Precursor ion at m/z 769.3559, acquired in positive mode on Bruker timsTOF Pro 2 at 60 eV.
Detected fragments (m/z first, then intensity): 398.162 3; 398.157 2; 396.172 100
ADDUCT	[2M+Na]+
FORMULA	C20H27N3O2S
FRAGMENTS	396.172 C20H27N3NaO2S+
